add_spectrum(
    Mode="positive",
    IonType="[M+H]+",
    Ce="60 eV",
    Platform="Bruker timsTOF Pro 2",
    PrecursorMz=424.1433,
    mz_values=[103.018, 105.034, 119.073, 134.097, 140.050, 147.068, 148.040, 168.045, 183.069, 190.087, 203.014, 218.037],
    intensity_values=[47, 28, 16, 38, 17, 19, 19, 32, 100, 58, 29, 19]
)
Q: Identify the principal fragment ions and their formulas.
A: 218.037 C12H9ClNO+; 190.087 C11H12NO2+; 168.045 C11H6NO+; 148.040 C8H6NO2+; 140.050 C10H6N+; 134.097 C9H12N+; 105.034 C7H5O+; 103.018 C7H3O+
Q: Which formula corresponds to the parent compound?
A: C23H22ClN3O3
Q: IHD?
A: 14
Q: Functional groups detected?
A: amide, methoxy, benzene ring, pyridine, aryl chloride
Q: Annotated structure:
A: COc1ccc(-c2ccc(NC(=O)c3ccc(C(=O)NC(C)C)cc3)nc2)cc1Cl
Q: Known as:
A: N1-[5-(3-chloro-4-methoxyphenyl)pyridin-2-yl]-N4-(propan-2-yl)benzene-1,4-dicarboxamide
